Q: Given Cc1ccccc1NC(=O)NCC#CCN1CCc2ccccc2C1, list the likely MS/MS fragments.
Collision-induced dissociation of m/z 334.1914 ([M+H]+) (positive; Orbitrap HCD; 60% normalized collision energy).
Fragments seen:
> 30 %:
68.0491 [C4H6N+]
5–30 %:
41.0384 [C3H5+] 132.0804 [C9H10N+] 201.1021 [C12H13N2O+]
≤ 5 %:
70.0647 [C4H8N+] 91.0538 [C7H7+] 98.0596 [C5H8NO+] 106.0648 [C7H8N+] 108.0803 [C7H10N+] 134.0597 [C8H8NO+] 143.0727 [C10H9N+] 146.0961 [C10H12N+]
